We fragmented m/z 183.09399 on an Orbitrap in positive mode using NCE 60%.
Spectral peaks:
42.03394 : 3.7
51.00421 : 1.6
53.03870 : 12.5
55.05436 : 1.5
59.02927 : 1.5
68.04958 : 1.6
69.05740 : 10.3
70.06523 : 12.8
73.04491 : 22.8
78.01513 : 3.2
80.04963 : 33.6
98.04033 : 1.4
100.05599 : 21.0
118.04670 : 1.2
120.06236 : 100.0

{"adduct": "[M+H]+", "precursor_ion": "C6H13F2N2O2+", "formula": "C6H12F2N2O2", "class": "Carboxylic acids and derivatives / Amino acids, peptides, and analogues", "groups": "carboxylic acid, primary amine", "name": "Eflornithine", "smiles": "NCCCC(N)(C(=O)O)C(F)F"}
